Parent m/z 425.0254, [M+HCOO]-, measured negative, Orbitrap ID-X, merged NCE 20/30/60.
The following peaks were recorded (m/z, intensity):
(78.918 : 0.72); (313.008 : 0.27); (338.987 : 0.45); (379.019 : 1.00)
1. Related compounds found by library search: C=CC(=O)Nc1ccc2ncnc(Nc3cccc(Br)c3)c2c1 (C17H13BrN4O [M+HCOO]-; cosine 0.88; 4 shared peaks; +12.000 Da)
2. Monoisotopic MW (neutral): 380.0273
3. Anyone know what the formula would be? C18H13BrN4O
4. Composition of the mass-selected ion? C19H14BrN4O3-
5. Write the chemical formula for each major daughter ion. 379.019 C18H12BrN4O-; 338.987 C15H8BrN4O-; 78.918 Br-
6. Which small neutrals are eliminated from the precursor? CH2O2 (formic acid from the adduct) to 379.019
7. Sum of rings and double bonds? 14
8. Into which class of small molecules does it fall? Diazanaphthalenes / Benzodiazines
9. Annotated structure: CC#CC(=O)Nc1ccc2ncnc(Nc3cccc(Br)c3)c2c1
